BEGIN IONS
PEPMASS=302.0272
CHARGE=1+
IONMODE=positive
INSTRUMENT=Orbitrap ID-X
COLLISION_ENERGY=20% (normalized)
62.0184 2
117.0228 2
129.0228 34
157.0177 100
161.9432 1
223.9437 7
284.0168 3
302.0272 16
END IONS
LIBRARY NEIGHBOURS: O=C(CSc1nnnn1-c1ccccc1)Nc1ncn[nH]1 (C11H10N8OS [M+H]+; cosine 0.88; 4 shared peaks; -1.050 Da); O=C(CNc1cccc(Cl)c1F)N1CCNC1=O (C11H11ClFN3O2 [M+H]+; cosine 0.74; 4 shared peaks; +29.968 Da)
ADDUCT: [M+H]+
FORMULA: C10H9ClFN5OS
FRAGMENTS: 157.0177 C4H5N4OS+; 129.0228 C3H5N4S+
CLASS: Benzenoids > Benzene and substituted derivatives > Anilides
SMILES: Nc1nc(SCC(=O)Nc2ccc(F)c(Cl)c2)n[nH]1
